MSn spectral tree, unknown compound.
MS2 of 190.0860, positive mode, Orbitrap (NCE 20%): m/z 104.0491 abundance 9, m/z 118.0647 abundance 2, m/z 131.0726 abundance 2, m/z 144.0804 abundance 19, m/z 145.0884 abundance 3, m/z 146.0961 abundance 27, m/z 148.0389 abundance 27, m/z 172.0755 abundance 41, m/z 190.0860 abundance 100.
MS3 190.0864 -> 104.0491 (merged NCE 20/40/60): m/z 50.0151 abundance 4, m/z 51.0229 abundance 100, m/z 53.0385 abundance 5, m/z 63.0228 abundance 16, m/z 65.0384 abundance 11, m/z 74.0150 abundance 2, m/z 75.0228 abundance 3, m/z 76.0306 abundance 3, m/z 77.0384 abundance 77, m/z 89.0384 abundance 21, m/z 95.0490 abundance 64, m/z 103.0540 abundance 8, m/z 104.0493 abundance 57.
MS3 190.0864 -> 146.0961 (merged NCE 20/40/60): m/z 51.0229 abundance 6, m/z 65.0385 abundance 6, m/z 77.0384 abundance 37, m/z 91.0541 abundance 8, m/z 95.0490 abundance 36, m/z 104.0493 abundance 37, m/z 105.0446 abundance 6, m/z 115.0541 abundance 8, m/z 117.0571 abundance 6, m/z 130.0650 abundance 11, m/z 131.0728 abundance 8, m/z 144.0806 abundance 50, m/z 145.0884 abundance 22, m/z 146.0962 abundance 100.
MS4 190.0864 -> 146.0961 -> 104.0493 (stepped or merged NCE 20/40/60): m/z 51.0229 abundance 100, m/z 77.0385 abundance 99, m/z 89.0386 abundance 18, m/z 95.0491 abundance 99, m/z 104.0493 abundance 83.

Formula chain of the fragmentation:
C11H12NO2+ -(C4H6O2)-> C7H6N+
C11H12NO2+ -(CO2)-> C10H12N+ -(C3H6)-> C7H6N+
adduct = [M+H]+
formula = C11H11NO2
smiles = O=C(O)c1ccc(N2CC=CC2)cc1
